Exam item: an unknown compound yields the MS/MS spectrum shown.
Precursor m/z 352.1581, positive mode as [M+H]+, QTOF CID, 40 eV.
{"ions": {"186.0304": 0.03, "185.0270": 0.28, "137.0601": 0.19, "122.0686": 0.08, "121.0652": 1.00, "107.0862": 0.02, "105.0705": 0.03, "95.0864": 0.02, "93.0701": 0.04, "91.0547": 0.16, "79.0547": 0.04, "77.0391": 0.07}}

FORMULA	C18H25NO4S
SMILES	COc1ccc(S(=O)(=O)N2CC3(CCOCC3)C2C2CC2)c(C)c1
NAME	1-cyclopropyl-2-(4-methoxy-2-methylbenzenesulfonyl)-7-oxa-2-azaspiro[3.5]nonane
